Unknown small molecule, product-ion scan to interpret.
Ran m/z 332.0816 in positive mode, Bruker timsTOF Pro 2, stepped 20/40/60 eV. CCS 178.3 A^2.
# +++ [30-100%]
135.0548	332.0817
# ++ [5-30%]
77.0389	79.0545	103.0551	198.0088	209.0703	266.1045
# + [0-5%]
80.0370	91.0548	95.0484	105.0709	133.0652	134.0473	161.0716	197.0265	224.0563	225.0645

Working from [M+H]+: M = 332.0816 - 1.0073 = 331.0743 Da.
77 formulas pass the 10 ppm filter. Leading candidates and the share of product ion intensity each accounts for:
C14H10F5N3O -0.2 ppm, 94%
C12H7F2N9O +0.5 ppm, 94%
C14H13N5O3S +1.2 ppm, 100%
C11H14FN5O4S -2.2 ppm, 98%
C12H18N3O4PS -3.7 ppm, 98%
Fragment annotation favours C14H13N5O3S, with a +1.2 ppm error and RDBE of 11.
Given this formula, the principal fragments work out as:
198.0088 C5H4N5O2S+, loss of C9H10O
197.0265 C9H9O3S+, loss of C5H5N5
134.0473 C5H4N5+, loss of C9H10O3S
133.0652 C9H9O+, loss of C5H5N5O2S
105.0709 C8H9+, loss of C6H5N5O3S
103.0551 C8H7+, loss of C6H7N5O3S
95.0484 C6H7O+, loss of C8H7N5O2S
79.0545 C6H7+, loss of C8H7N5O3S
77.0389 C6H5+, loss of C8H9N5O3S; phenyl
Cleaved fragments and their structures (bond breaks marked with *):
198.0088 *S(=O)(=O)Nc1nc2ncccn2n1
197.0265 *S(=O)(=O)c1ccc(OC2CC2)cc1
134.0473 *Nc1nc2ncccn2n1
133.0652 *c1ccc(OC2CC2)cc1
Which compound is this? 4-cyclopropoxy-N-{[1,2,4]triazolo[1,5-a]pyrimidin-2-yl}benzene-1-sulfonamide, C14H13N5O3S, SMILES O=S(=O)(Nc1nc2ncccn2n1)c1ccc(OC2CC2)cc1.
